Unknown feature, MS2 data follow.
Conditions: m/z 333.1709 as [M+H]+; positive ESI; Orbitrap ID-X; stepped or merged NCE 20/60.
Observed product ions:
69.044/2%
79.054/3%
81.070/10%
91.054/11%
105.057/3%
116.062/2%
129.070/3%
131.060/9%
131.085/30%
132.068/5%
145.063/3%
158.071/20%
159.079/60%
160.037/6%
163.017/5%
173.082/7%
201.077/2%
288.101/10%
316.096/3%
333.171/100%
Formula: C20H20N4O
2D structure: Cc1ccccc1C1(C(=O)NCc2ccc(-n3ccnc3)nc2)CC1
